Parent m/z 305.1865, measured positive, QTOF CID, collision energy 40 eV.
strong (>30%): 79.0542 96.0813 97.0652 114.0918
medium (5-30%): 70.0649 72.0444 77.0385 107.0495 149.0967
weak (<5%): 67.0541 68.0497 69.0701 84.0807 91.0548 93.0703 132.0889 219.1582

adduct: [M+H]+
precursor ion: C17H25N2O3+
diagnostic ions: 91.0548 = benzyl/tropylium, 77.0385 = phenyl
formula: C17H24N2O3
smiles: CCCOc1cccc(CNC(=O)NC2CC3CCC2O3)c1
